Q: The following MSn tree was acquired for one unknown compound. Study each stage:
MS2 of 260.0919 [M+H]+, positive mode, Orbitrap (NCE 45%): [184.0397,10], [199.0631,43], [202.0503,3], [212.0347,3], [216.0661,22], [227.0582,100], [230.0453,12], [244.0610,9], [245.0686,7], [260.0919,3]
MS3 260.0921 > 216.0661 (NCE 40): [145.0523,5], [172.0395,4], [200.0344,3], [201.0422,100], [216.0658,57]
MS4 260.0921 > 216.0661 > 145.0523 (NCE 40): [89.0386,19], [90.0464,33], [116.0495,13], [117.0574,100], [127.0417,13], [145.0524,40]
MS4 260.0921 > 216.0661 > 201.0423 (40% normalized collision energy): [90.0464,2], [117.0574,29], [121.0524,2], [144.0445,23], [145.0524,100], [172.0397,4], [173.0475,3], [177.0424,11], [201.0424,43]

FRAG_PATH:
C14H14NO4+ -(C2H4O)-> C12H10NO3+ -(CH3)-> C11H7NO3+
formula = C14H13NO4
class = Organoheterocyclic compounds > Quinolines and derivatives > Furanoquinolines
name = Skimmianine
smiles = COc1ccc2c(OC)c3ccoc3nc2c1OC
reported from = Ruta graveolens, Haplophyllum acutifolium, among others
